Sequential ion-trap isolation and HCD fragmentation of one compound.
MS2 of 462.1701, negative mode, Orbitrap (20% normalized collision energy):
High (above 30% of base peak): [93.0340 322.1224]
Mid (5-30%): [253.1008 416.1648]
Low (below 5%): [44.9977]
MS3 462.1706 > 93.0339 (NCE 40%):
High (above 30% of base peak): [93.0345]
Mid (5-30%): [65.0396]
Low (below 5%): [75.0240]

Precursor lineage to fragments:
C22H28N3O6S- -(C16H23N3O5S)-> C6H5O-
adduct	[M+HCOO]-
formula	C21H27N3O4S
smiles	CCCS(=O)(=O)N1CCc2ccc(NC(=O)NCCOc3ccccc3)cc2C1
